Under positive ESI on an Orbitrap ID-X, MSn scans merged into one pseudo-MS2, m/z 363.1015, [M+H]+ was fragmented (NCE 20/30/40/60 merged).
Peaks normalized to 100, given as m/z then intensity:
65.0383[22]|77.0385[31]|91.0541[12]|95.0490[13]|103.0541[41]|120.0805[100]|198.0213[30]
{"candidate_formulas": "C10H18N8O3S2 (-0.3 ppm), C17H18N2O5S (+1.6 ppm), C12H19ClN6O3S (+4.0 ppm), C14H16F2N2O7 (+4.6 ppm); 59 CHNOPSFCl formulas within 5 ppm", "formula": "C17H18N2O5S", "precursor_ion": "C17H19N2O5S+", "fragments": "198.0213 C8H8NO3S+; 120.0805 C8H10N+; 103.0541 C8H7+; 91.0541 C7H7+; 77.0385 C6H5+", "diagnostic_ions": "120.0805 = phenylalanine immonium, 91.0541 = benzyl/tropylium, 77.0385 = phenyl", "groups": "carboxylic acid; amide; sulfonamide; benzene ring", "smiles": "CC(=O)Nc1ccc(S(=O)(=O)NC(Cc2ccccc2)C(=O)O)cc1"}
